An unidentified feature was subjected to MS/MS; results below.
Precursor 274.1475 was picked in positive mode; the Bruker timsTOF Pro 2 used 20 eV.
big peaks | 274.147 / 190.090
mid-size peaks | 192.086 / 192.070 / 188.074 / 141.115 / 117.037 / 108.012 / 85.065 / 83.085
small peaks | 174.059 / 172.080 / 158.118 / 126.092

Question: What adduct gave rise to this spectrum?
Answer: [M+H]+
Question: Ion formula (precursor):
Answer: C13H24NO3S+
Question: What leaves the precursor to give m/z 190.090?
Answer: C5H8O
Question: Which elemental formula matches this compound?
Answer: C13H23NO3S
Question: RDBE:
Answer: 3
Question: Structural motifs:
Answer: amide
Question: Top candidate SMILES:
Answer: C1CCCCC1NC(=O)CS(=O)C1CCOC1C
